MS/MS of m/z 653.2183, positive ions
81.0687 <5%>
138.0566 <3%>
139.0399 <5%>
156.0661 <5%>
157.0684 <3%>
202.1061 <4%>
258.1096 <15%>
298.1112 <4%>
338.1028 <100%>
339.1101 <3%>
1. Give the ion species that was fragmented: [2M+Na]+
2. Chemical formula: C14H21NO5S
3. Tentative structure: Cc1cc(CO)oc1C(=O)NC1CCCCC1S(C)(=O)=O
4. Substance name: 5-(hydroxymethyl)-N-[(1R,2R)-2-methanesulfonylcyclohexyl]-3-methylfuran-2-carboxamide
5. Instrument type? Bruker timsTOF Pro 2
6. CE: 60 eV
7. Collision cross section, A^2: 242.8
